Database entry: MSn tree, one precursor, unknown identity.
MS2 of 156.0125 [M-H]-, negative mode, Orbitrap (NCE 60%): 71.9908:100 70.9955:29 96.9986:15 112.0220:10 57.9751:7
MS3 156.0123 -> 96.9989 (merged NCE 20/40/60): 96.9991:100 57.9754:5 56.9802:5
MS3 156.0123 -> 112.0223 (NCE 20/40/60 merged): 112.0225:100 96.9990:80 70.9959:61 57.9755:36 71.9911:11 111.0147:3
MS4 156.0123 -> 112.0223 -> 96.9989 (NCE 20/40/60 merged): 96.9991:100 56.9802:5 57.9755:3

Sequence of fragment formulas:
C6H6NO2S- -(C2H3O2)-> C4H3NS-
C6H6NO2S- -(CO2)-> C5H6NS- -(CH3)-> C4H3NS-
So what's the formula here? C6H7NO2S. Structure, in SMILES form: Cc1nsc(C)c1C(=O)O.
